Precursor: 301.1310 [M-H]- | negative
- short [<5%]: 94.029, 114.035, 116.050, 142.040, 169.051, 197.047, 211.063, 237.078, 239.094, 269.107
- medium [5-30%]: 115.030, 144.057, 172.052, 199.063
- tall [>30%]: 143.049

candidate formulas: C15H18N4O3 (+1.3 ppm), C15H26O2S2 (+2.8 ppm), C11H22F3N2O2P (+3.9 ppm), C9H20F2N4O5 (-6.3 ppm), C12H22N4O3S (-9.9 ppm); 33 CHNOPSFCl formulas within 10 ppm
formula: C15H18N4O3
rdbe: 9
smiles: COC1CC(CO)N(C(=O)c2cccc(-c3ncn[nH]3)c2)C1
name: [(2S,4S)-4-methoxy-1-[3-(1H-1,2,4-triazol-5-yl)benzoyl]pyrrolidin-2-yl]methanol
instrument: Bruker timsTOF Pro 2
collision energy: 60 eV
ccs: 172.4
